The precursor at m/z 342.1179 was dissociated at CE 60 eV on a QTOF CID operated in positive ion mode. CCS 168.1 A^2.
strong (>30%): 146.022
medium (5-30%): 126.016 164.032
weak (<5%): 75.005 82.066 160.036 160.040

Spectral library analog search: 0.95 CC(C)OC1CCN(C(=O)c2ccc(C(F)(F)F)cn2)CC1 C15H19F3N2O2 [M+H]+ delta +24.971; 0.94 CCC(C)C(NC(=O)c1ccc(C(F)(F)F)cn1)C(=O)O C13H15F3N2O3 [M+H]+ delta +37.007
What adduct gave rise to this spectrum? [M+H]+
Theoretical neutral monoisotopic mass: 341.1100
Possible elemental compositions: C14H14F3N5O2 (+1.9 ppm), C12H25ClN3O2PS (+3.7 ppm), C14H17F2N5OS (-4.6 ppm); 67 CHNOPSFCl formulas within 10 ppm
Write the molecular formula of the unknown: C14H14F3N5O2
Annotate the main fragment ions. 146.022 C6H3F3N+
Enter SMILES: O=C(c1ccc(C(F)(F)F)cn1)N1CCC(O)(Cn2ccnn2)C1
